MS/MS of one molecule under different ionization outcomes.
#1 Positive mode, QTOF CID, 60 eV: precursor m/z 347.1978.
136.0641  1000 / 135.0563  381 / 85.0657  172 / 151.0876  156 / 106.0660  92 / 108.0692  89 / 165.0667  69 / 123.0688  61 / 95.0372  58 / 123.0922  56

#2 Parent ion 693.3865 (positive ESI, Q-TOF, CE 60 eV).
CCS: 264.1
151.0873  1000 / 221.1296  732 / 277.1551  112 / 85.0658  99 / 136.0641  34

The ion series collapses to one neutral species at 346.1905 from 347.1978 as [M+H]+, 346.1896 from 693.3865 as [2M+H]+.
1. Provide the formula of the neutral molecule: C19H26N2O4
2. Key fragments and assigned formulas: from the [M+H]+ precursor, 151.0876 C8H11N2O+; 136.0641 C7H8N2O+; 135.0563 C7H7N2O+; 106.0660 C7H8N+; 85.0657 C5H9O+
3. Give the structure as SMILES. CN1C(=O)C(C)(C)COc2ccc(NC(=O)CC3CCCCO3)cc21
4. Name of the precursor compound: 2-(oxan-2-yl)-N-(3,3,5-trimethyl-4-oxo-2,3,4,5-tetrahydro-1,5-benzoxazepin-7-yl)acetamide
